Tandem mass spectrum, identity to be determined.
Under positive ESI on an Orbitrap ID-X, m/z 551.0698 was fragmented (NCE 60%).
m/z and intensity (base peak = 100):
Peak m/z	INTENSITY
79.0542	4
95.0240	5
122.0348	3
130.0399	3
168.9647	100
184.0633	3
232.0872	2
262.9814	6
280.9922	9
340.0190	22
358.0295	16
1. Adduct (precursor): [M+H]+
2. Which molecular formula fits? C21H23BrN6O5S
3. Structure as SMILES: NS(=O)(=O)OCC1CC(Nc2ncncc2C(=O)c2ccn(Cc3cccc(Br)c3)n2)CC1O
